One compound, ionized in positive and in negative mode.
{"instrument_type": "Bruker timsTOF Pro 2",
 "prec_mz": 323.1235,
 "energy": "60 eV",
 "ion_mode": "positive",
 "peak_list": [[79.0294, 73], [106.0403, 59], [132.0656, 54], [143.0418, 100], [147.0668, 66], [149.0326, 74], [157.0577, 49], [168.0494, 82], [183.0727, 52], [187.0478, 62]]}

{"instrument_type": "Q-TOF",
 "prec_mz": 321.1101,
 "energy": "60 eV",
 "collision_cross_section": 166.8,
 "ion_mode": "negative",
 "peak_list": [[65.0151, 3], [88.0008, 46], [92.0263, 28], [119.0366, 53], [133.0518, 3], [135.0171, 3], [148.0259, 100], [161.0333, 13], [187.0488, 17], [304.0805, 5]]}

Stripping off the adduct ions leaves 322.1162 from 323.1235 as [M+H]+; 322.1174 from 321.1101 as [M-H]-.
Which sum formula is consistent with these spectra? C14H13F3N6. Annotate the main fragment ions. from the [M+H]+ precursor, 187.0478 C8H6F3N2+, 149.0326 C5H4F3N2+, 147.0668 C7H7N4+, 143.0418 C6H5F2N2+, 79.0294 C4H3N2+. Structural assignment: N#Cc1nccnc1N1CCCC(c2ncc(C(F)(F)F)[nH]2)C1. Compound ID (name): 3-{3-[5-(trifluoromethyl)-1H-imidazol-2-yl]piperidin-1-yl}pyrazine-2-carbonitrile.
